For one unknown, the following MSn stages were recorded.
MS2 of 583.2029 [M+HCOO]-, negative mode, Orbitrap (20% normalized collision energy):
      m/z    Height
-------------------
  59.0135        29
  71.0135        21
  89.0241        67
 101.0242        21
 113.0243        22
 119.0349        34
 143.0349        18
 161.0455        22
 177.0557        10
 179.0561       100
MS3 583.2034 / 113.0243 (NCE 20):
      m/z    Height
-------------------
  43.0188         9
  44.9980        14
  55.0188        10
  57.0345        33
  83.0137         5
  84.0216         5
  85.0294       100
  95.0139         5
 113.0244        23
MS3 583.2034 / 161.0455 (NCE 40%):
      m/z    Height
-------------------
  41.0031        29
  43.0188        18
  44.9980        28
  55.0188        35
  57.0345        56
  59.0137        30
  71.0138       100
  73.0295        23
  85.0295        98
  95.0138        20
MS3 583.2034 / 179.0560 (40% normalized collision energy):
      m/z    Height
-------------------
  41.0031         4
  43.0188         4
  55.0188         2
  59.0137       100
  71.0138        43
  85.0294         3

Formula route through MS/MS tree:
C27H35O14-, minus C22H30O11 gives C5H5O3-
C27H35O14-, minus C21H26O9 gives C6H9O5-
C27H35O14-, minus C21H24O8 gives C6H11O6-
Question: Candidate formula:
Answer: C26H34O12
Question: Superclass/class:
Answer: Organooxygen compounds / Carbohydrates and carbohydrate conjugates
Question: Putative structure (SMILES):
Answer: COc1ccc(C(OC2OC(CO)C(O)C(O)C2O)C(CO)Oc2ccc(C=CCO)cc2OC)cc1O
